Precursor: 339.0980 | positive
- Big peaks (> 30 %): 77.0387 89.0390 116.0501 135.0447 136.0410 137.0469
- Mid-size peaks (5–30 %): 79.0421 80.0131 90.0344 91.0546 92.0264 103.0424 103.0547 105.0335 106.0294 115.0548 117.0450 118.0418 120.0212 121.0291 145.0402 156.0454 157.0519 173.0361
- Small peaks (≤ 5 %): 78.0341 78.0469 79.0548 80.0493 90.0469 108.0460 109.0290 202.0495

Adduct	[M+H]+
Candidate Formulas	C11H19F5N2S2 (-0.8 ppm), C18H14N2O5 (+1.3 ppm), C13H15ClF4N4 (-4.2 ppm), C14H20ClFO6 (-7.5 ppm), C10H16ClF5N4O (-7.6 ppm); 98 CHNOPSFCl formulas within 10 ppm
Formula	C18H14N2O5
Fragments	137.0469 C7H7NO2+, 136.0410 C7H6NO2+, 116.0501 C8H6N+, 106.0294 C6H4NO+, 92.0264 C6H4O+, 91.0546 C7H7+, 89.0390 C7H5+, 77.0387 C6H5+
Smiles	COc1ccccc1-c1cc(C(=O)Nc2ccc3c(c2)OCO3)no1
Instrument	Bruker timsTOF Pro 2
Collision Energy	60 eV
Ccs	172.7
